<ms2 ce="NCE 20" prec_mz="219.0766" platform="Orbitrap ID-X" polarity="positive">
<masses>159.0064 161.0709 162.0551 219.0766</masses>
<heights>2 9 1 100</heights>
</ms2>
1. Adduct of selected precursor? [M+H]+
2. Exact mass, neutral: 218.0691
3. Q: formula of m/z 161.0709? C9H9N2O+
4. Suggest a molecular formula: C11H10N2O3
5. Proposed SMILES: Cc1cccc2c(=O)n(CC(=O)O)cnc12
